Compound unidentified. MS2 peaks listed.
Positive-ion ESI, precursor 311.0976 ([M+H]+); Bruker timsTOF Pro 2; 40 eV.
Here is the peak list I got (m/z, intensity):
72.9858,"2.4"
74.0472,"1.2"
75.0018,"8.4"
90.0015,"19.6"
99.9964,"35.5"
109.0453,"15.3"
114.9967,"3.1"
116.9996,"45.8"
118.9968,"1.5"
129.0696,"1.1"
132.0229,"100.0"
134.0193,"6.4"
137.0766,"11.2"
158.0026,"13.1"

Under [M+H]+, neutral M equals 311.0976 - 1.0073 = 310.0903 Da.
Elemental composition C13H15FN4O2S (+1.1 ppm, RDBE 8), picked from 60 formulas within 10 ppm.
How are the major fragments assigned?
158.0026 C4H4N3O2S+, loss of C9H12FN
137.0766 C9H10F+, loss of C4H6N4O2S
132.0229 C3H6N3OS+, loss of C10H10FNO
109.0453 C7H6F+, loss of C6H10N4O2S; fluorobenzyl
99.9964 C2H2N3S+, loss of C11H14FNO2
75.0018 CH3N2S+, loss of C12H13FN2O2
Interpreted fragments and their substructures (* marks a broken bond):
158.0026 *C(=O)Nc1nnc(OC)s1
137.0766 *C(C)(C)c1cccc(F)c1
132.0229 *Nc1nnc(OC)s1
99.9964 *Nc1nnc(*)s1
Conclusion: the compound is Fc1cccc(C(C)(C)NC(=O)Nc2nnc(OC)s2)c1, formula C13H15FN4O2S.
